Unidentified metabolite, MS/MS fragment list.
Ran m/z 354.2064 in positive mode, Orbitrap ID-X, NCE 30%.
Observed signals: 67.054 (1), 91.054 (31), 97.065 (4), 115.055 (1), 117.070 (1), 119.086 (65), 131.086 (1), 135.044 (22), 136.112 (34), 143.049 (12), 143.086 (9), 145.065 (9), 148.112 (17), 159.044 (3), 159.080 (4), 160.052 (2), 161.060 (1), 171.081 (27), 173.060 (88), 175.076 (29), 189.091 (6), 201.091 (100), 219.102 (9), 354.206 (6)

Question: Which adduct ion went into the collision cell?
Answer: [M+H]+
Question: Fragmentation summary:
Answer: 201.091 C13H13O2+; 173.060 C11H9O2+; 119.086 C9H11+
Question: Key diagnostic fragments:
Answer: 91.054 = benzyl/tropylium
Question: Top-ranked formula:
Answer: C22H27NO3
Question: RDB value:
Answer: 10
Question: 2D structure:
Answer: CC(CNCC1(c2ccc3c(c2)OCO3)CCOCC1)c1ccccc1
